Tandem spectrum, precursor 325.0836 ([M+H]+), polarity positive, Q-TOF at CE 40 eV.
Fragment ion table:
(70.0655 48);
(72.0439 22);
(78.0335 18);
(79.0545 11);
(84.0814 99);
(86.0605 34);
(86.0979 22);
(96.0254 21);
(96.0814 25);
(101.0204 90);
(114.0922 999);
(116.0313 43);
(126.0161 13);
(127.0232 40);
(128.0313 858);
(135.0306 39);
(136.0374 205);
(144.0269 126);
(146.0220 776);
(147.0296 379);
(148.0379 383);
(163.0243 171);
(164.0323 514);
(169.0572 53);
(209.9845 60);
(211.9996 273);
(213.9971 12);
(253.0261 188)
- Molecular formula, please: C12H15F3N2O3S
- Enter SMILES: c1(C(F)(F)F)ccc(S(=O)(=O)N2CCOCCC2C)cn1
